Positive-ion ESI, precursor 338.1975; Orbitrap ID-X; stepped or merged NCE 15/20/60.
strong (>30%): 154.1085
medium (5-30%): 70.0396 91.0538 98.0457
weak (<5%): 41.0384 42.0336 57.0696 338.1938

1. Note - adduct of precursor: [M+H]+
2. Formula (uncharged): C19H23N5O
3. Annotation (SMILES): CCCCn1nnc(NCc2ccc(OCc3ccccc3)cc2)n1
